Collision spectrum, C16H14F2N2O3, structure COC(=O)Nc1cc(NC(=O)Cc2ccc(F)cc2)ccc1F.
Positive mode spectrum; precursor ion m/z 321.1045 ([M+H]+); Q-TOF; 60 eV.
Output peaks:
```text
#1 (83.029) 22
#2 (98.040) 15
#3 (105.045) 5
#4 (106.029) 3
#5 (109.045) 100
#6 (110.043) 19
#7 (111.048) 21
#8 (125.051) 7
#9 (133.040) 3
#10 (153.046) 6
```
Collision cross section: 174.1
